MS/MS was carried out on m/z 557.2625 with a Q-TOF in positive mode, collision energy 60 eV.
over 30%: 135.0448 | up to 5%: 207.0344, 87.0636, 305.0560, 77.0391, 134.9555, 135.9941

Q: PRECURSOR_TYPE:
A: [2M+H]+
Q: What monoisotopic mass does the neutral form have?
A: 278.1267
Q: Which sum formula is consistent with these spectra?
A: C14H18N2O4
Q: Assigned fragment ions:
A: 135.0448 C8H7O2+
Q: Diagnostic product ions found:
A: 135.0448 = methylenedioxybenzyl or methoxybenzoyl
Q: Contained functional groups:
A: amide, alcohol, secondary amine, benzene ring, pyrrolidine
Q: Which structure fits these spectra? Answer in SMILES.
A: CN(Cc1ccc2c(c1)OCO2)C(=O)C1CC(O)CN1
